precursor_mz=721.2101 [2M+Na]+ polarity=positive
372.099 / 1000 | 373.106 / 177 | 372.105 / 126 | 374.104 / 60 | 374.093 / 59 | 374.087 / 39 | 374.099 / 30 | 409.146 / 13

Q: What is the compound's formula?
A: C16H19N3O4S
Q: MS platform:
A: Bruker timsTOF Pro 2
Q: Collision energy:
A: 40 eV
Q: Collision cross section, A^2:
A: 260.1
